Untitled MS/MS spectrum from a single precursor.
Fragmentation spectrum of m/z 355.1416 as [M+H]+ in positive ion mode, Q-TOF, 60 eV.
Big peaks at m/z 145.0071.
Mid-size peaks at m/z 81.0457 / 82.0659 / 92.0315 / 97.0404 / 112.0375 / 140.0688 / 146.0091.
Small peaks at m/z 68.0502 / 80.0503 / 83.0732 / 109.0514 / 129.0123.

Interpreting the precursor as [M+H]+ gives M = 355.1416 - 1.0073, i.e. 354.1343 Da.
Of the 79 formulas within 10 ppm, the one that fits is C13H21F3N4O2S (+1.7 ppm, RDBE 4).
Breaking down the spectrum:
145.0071 C4H5N2O2S+, loss of C9H17F3N2
140.0688 C5H9F3N+, loss of C8H13N3O2S
112.0375 C3H5F3N+, loss of C10H17N3O2S
92.0315 C3H4F2N+, loss of C10H18FN3O2S
82.0659 C5H8N+, loss of C8H14F3N3O2S
Rough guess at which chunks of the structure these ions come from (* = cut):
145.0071 *S(=O)(=O)c1cnn(C)c1
140.0688 *CN(CC)CC(F)(F)F
82.0659 *CC1CCN(*)C1
Record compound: ethyl({1-[(1-methyl-1H-pyrazol-4-yl)sulfonyl]pyrrolidin-3-yl}methyl)(2,2,2-trifluoroethyl)amine [C13H21F3N4O2S] CCN(CC1CCN(S(=O)(=O)c2cnn(C)c2)C1)CC(F)(F)F
